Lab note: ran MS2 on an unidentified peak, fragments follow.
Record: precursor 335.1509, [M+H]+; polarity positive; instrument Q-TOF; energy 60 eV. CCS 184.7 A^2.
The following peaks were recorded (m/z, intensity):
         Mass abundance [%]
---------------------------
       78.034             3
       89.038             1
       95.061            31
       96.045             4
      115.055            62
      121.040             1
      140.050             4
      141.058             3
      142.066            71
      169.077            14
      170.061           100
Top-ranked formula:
C19H18N4O2
Best-matching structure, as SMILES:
Cc1ccc2cccc(C(=O)NCCC(=O)Nc3ccncc3)c2n1
